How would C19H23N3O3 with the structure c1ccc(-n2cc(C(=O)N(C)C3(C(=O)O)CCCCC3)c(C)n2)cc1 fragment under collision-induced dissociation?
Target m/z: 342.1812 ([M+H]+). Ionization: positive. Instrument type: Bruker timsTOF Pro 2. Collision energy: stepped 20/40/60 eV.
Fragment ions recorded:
[185.072, 100%],
[342.182, 10%],
[216.114, 9%],
[112.112, 7%],
[116.050, 5%],
[144.045, 3%]
Collision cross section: 186.5
